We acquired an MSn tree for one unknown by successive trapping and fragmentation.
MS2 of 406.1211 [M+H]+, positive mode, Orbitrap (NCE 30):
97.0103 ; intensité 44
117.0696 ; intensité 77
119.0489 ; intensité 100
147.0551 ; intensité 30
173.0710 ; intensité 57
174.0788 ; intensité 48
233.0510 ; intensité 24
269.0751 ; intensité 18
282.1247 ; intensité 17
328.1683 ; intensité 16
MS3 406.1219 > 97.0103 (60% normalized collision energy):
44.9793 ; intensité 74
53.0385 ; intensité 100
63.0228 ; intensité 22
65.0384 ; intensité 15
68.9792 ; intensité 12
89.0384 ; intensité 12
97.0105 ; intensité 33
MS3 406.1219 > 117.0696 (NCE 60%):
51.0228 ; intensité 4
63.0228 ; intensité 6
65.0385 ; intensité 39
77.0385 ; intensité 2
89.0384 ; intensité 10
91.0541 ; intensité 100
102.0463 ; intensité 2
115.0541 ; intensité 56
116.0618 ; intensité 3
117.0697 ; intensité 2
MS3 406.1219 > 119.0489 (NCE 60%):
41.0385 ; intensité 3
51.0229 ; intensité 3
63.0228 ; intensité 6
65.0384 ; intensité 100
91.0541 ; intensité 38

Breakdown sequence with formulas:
C22H20N3O3S+ -(C17H15N3O3)-> C5H5S+
C22H20N3O3S+ -(C14H13N3O2S)-> C8H7O+
Question: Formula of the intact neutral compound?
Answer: C22H19N3O3S
Question: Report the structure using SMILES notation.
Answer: Cc1ccccc1-c1nnc(COc2ccc(NC(=O)Cc3cccs3)cc2)o1
Question: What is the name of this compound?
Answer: N-(4-{[5-(2-METHYLPHENYL)-1,3,4-OXADIAZOL-2-YL]METHOXY}PHENYL)-2-(THIOPHEN-2-YL)ACETAMIDE
